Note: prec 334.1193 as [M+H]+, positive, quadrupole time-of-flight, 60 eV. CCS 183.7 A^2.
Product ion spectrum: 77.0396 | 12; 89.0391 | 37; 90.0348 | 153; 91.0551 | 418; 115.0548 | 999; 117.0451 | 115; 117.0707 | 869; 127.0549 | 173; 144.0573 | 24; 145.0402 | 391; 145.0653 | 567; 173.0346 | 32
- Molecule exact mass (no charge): 333.1113
- Precursor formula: C19H16N3O3+
- Exercise: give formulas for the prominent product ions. 145.0653 C10H9O+, 117.0707 C9H9+, 115.0548 C9H7+
- Determine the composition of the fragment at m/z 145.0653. C10H9O+
- Which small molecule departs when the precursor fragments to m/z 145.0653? C9H7N3O2
- Empirical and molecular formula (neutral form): C19H15N3O3
- Name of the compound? N-[(1S)-1-(1-benzofuran-2-yl)ethyl]-4-oxo-1,4-dihydrocinnoline-3-carboxamide
- Identify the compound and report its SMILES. CC(NC(=O)c1n[nH]c2ccccc2c1=O)c1cc2ccccc2o1
